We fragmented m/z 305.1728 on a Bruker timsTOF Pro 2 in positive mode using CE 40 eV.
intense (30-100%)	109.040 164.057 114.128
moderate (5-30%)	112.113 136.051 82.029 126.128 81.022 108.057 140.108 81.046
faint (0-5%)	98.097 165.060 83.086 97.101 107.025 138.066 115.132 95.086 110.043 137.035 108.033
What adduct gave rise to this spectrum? [M+H]+
Elemental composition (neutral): C14H20N6O2
Product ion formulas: 164.057 C6H6N5O+; 126.128 C8H16N+; 114.128 C7H16N+; 112.113 C7H14N+; 82.029 C4H4NO+
Assigned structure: CC1CC(C)CN(C(=O)Cn2nnc3c(cnn3C)c2=O)C1
Which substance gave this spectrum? 3-[2-(3,5-dimethylpiperidin-1-yl)-2-oxoethyl]-7-methyl-3H,4H,7H-pyrazolo[3,4-d][1,2,3]triazin-4-one
